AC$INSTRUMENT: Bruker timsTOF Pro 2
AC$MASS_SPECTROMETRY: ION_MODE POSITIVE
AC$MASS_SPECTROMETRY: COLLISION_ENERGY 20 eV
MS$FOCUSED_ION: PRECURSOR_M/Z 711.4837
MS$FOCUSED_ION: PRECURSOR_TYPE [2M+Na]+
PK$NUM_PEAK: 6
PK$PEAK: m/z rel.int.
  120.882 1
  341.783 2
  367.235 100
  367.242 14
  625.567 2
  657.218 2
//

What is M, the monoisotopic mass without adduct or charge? 344.2464. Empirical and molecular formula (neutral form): C21H32N2O2.
